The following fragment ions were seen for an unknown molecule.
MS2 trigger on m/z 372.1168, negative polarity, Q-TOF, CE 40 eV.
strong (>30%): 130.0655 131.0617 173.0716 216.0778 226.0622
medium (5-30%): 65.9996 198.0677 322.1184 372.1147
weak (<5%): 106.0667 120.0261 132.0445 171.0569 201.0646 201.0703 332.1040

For [M-H]- the neutral molecule weighs 372.1168 + 1.0073 = 373.1241.
Formula: C19H17F2N3O3, +0.7 ppm, RDBE 12 (one of 100 candidates at 10 ppm).
Product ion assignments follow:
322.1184 C18H16N3O3-, loss of CF2
216.0778 C11H10N3O2-, loss of C8H6F2O
198.0677 C11H8N3O-, loss of C8H8F2O2
173.0716 C10H9N2O-, loss of C9H7F2NO2
131.0617 C8H7N2-, loss of C11H9F2NO3
Correct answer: c1cccc(CNC(=O)c2cc(=O)n(-c3ccc(C)cc3)[nH]2)c1OC(F)F with formula C19H17F2N3O3
Remember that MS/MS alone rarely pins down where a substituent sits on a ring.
